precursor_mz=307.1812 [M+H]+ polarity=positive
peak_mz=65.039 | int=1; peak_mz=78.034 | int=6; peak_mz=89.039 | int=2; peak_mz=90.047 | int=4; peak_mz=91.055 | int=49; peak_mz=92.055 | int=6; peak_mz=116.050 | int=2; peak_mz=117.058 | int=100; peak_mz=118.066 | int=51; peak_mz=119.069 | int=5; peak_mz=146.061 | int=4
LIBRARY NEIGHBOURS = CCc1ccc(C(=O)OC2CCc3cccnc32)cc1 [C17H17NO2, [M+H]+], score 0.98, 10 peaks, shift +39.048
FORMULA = C20H22N2O
FRAGMENTS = 118.066 C8H8N+, 117.058 C8H7N+, 91.055 C7H7+
SMILES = O=C(N1CCC(Cc2ccccc2)C1)C1(c2ccccn2)CC1
INSTRUMENT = Bruker timsTOF Pro 2
COLLISION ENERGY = 60 eV
CCS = 173.6
